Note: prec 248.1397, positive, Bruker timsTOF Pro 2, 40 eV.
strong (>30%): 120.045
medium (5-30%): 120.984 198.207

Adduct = [M+H]+
Candidate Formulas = C13H17N3O2 (+1.4 ppm), C11H22NO3P (-5.3 ppm), C12H22ClNO2 (-6.0 ppm); 6 CHNOPSFCl formulas within 10 ppm
Formula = C13H17N3O2
Groups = amide, primary amine, benzene ring
Smiles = O=C(N)c1ccccc1NC(=O)CC1(N)CCC1
